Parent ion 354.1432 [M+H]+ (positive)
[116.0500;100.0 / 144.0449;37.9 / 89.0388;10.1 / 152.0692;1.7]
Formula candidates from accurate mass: C11H24Cl2F3N5 (-0.5 ppm), C17H18F3N3O2 (+2.3 ppm), C22H21ClFN (+3.6 ppm), C15H29ClNO2PS (+4.0 ppm), C11H23ClF3N3O4 (+8.5 ppm); 68 CHNOPSFCl formulas within 10 ppm. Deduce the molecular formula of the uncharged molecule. C17H18F3N3O2. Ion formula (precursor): C17H19F3N3O2+. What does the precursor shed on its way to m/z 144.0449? C8H13F3N2O. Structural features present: amide; benzene ring; indole; piperidine; trifluoromethyl. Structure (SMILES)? CC(=O)N1CC(NC(=O)c2ccc3[nH]ccc3c2)CCC1C(F)(F)F. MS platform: Bruker timsTOF Pro 2. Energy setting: 60 eV. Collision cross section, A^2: 177.9.
